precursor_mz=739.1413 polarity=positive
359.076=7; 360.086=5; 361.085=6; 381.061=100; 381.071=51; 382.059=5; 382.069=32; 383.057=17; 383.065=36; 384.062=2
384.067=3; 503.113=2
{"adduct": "[2M+Na]+", "formula": "C15H19ClN2O4S", "instrument": "Bruker timsTOF Pro 2", "collision_energy": "20 eV", "ccs": "249.3"}
